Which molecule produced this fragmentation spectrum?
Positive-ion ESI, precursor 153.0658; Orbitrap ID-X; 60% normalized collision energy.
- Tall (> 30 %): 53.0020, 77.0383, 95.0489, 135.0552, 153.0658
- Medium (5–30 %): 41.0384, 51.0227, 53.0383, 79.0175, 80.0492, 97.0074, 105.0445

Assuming [M+H]+, what neutral mass results? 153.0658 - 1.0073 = 152.0585 Da.
Note: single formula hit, C7H8N2O2, err -0.4 ppm, RDBE 5 (window 5 ppm).
With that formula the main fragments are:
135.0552 C7H7N2O+, loss of water (H2O)
105.0445 C6H5N2+, loss of CH4O2
41.0384 C3H5+, loss of C4H4N2O2
Proposed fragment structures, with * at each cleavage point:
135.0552 *C(=O)c1cc2n(n1)CCC2
105.0445 *c1cc2n(n1)CCC2
What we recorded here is 5,6-dihydro-4H-pyrrolo[1,2-b]pyrazole-2-carboxylic acid, with formula C7H8N2O2 and SMILES O=C(O)c1cc2n(n1)CCC2.
